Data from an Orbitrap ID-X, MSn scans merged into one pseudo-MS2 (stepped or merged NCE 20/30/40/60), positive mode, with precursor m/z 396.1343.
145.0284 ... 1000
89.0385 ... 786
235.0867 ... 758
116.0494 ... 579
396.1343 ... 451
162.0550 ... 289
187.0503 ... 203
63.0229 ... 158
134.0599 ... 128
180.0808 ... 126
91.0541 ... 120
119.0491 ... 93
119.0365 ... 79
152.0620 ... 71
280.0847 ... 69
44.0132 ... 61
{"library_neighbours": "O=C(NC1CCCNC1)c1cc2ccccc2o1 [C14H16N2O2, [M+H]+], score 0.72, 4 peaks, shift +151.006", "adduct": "[M+H]+", "neutral_mass": "395.1270", "formula": "C24H17N3O3", "precursor_ion": "C24H18N3O3+", "fragments": "235.0867 C15H11N2O+, 162.0550 C9H8NO2+, 145.0284 C9H5O2+, 116.0494 C8H6N+, 89.0385 C7H5+", "groups": "amide; nitrile; benzene ring; furan", "smiles": "N#Cc1ccccc1COc1ccc(C=NNC(=O)c2cc3ccccc3o2)cc1"}
